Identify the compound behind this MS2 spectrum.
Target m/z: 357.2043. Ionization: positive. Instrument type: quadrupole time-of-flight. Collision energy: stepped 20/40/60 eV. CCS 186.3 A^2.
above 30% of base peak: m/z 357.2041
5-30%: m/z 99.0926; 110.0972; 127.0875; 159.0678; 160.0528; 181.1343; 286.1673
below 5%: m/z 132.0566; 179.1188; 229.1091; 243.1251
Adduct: [M+H]+
Neutral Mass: 356.1961
Precursor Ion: C18H25N6O2+
Fragments: 286.1673 C15H20N5O+; 181.1343 C10H17N2O+; 127.0875 C6H11N2O+; 110.0972 C7H12N+; 99.0926 C5H11N2+
Formula: C18H24N6O2
Rdbe: 10
Groups: amide; lactam; tertiary amine; pyridine; piperidine; imidazole
Smiles: CN1CCC(N2CCC(NC(=O)c3ccnc4c3ncn4C)CC2)C1=O
